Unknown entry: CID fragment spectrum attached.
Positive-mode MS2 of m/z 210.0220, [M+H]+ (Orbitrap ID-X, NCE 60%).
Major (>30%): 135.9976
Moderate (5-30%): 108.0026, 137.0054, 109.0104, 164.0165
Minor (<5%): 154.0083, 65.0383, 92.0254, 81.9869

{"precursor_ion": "C9H8NO3S+", "formula": "C9H7NO3S", "rdbe": "7", "smiles": "O=C(O)Cn1sc2ccccc2c1=O"}
